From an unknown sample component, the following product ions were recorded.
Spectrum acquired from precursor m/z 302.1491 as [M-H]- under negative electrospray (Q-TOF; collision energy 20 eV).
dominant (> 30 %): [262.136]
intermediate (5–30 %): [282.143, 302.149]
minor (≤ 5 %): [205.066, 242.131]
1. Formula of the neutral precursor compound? C14H20F3N3O
2. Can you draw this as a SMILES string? CC(C)(C)CC(NC(=O)c1cc(C2CC2)[nH]n1)C(F)(F)F
3. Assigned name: 5-cyclopropyl-N-(1,1,1-trifluoro-4,4-dimethylpentan-2-yl)-1H-pyrazole-3-carboxamide
